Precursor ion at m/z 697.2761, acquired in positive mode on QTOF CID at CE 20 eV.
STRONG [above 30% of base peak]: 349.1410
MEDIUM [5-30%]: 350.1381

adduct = [2M+H]+
neutral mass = 348.1335
formula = C18H16N6O2
precursor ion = C36H33N12O4+
